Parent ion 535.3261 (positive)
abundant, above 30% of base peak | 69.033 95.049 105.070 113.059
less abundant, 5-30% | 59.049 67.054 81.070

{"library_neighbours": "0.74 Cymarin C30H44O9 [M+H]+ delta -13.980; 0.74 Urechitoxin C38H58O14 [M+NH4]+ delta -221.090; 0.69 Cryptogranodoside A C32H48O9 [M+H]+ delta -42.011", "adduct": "[M+H]+", "formula": "C30H46O8", "fragments": "113.059 C6H9O2+; 95.049 C6H7O+; 69.033 C4H5O+", "class": "Lipids and lipid-like molecules / Steroids and steroid derivatives", "np_class": "Terpenoids > Steroids", "name": "Periplocymarin", "smiles": "COC1CC(OC2CCC3(C)C4CCC5(C)C(C6=CC(=O)OC6)CCC5(O)C4CCC3(O)C2)OC(C)C1O", "instrument": "Orbitrap ID-X", "collision_energy": "NCE 60%"}
